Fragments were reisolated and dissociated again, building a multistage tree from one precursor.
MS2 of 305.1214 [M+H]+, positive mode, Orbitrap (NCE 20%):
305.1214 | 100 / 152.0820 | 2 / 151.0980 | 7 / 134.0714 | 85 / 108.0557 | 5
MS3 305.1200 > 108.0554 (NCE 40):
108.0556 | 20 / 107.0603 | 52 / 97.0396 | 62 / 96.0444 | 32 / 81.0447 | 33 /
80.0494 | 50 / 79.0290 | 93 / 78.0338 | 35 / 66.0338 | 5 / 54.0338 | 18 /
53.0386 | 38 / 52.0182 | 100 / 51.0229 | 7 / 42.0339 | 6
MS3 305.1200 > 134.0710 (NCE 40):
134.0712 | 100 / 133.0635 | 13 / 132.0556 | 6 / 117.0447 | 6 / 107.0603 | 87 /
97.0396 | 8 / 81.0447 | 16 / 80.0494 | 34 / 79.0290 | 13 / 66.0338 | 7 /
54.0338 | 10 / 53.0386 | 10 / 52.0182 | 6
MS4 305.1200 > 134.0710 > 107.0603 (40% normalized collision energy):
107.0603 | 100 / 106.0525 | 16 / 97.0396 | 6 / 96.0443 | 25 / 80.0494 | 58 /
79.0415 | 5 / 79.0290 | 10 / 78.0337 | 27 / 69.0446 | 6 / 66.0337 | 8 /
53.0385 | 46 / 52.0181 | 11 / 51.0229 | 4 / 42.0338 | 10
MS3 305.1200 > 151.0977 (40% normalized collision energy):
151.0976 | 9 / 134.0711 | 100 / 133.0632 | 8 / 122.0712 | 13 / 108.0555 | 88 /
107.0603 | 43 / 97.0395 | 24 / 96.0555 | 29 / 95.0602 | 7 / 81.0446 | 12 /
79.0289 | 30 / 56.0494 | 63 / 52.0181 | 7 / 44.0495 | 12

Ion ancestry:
C15H15F2N4O+ -(C10H9F2NO)-> C5H6N3+
C15H15F2N4O+ -(C8H7F2NO)-> C7H8N3+ -(CHN)-> C6H7N2+
C15H15F2N4O+ -(C8H4F2O)-> C7H11N4+
formula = C15H14F2N4O
smiles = O=C(Cc1ccc(F)cc1F)NC1CN(c2cnccn2)C1
name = 2-(2,4-difluorophenyl)-N-[1-(pyrazin-2-yl)azetidin-3-yl]acetamide
